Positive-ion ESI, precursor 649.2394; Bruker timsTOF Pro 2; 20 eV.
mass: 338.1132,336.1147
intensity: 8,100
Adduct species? [2M+Na]+. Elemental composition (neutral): C17H19N3OS. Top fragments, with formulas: 336.1147 C17H19N3NaOS+.
